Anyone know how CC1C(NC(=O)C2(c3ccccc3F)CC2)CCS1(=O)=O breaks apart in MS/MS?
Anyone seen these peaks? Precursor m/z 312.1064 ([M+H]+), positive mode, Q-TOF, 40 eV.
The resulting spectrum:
s (over 30%)	135.061 [C9H8F+]
m (5 to 30%)	109.045 [C7H6F+] 115.054 [C9H7+] 133.045 [C9H6F+]
